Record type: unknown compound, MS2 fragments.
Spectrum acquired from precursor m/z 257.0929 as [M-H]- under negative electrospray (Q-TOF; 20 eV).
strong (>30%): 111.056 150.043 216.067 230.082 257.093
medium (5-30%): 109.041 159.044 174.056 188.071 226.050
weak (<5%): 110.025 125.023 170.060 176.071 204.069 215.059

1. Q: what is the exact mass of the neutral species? 258.1004
2. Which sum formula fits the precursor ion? C14H13N2O3-
3. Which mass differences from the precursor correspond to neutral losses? CHN (hydrogen cyanide) to 230.082
4. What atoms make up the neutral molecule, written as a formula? C14H14N2O3
5. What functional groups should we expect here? amide, alcohol, nitrile, benzene ring
6. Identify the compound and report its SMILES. N#CCC1(O)CN(C(=O)C2Cc3ccccc3O2)C1
